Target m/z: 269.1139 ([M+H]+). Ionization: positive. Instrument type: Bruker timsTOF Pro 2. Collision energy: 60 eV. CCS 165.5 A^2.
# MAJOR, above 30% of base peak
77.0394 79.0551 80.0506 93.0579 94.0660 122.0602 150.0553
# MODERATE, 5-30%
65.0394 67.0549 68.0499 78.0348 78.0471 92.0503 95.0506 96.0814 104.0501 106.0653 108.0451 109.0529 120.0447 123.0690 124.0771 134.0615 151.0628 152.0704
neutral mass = 268.1059
fragments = 150.0553 C8H8NO2+, 122.0602 C7H8NO+, 106.0653 C7H8N+, 96.0814 C6H10N+, 94.0660 C6H8N+, 93.0579 C6H7N+, 80.0506 C5H6N+, 67.0549 C5H7+
formula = C12H16N2O5
groups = carboxylic acid; amide
smiles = CC(NC(=O)c1coc(C2CCOCC2)n1)C(=O)O
